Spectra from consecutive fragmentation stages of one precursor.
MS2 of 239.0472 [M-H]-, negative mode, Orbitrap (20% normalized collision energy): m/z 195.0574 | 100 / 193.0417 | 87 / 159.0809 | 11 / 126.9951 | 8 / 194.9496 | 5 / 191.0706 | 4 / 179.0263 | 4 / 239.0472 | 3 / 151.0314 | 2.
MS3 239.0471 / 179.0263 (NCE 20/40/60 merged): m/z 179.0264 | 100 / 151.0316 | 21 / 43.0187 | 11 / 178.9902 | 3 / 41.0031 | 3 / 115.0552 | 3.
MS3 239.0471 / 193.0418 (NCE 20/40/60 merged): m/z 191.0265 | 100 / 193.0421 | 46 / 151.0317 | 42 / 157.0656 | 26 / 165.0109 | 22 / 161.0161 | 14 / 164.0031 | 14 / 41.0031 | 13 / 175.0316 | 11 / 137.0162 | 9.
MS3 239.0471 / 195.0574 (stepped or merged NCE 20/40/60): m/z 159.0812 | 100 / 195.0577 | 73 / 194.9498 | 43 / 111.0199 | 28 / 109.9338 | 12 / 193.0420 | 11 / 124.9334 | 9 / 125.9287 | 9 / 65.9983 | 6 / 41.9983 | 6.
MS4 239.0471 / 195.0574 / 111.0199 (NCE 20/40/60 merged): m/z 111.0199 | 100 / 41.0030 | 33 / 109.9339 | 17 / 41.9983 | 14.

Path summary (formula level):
C12H12ClO3-, minus C2H4O2 gives C10H8ClO-
C12H12ClO3-, minus CH2O2 gives C11H10ClO-
C12H12ClO3-, minus CO2 gives C11H12ClO-
Formula: C12H13ClO3
Smiles: O=C(O)C1(c2ccc(Cl)cc2)CCOCC1
